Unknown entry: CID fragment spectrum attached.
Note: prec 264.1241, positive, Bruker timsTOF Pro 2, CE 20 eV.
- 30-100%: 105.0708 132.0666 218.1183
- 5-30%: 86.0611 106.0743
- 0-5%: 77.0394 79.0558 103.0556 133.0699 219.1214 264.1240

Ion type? [M+H]+
Neutral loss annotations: CH2O2 (formic acid (or H2O + CO)) to 218.1183
Top-ranked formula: C14H17NO4
SMILES: CC(C(=O)NC1CCOC1C(=O)O)c1ccccc1
